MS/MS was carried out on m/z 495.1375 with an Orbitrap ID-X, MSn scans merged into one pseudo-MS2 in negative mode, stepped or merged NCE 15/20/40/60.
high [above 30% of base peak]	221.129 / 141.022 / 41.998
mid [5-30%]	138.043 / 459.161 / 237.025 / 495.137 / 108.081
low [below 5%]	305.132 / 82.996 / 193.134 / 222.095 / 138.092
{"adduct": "[M+Cl]-", "formula": "C23H29ClN4O2S", "fragments": "459.161 C23H28ClN4O2S-; 221.129 C12H17N2O2-; 141.022 C6H6ClN2-; 108.081 C7H10N-; 82.996 C4H3S-; 41.998 CNO-", "diagnostic_ions": "41.998 = cyanate", "groups": "amide; pyridine; thiophene; aryl chloride", "smiles": "Cc1ncc(Cl)cc1NCc1ccc(C(=O)NC(CC2CCCC2)C(=O)NC2CC2)s1"}
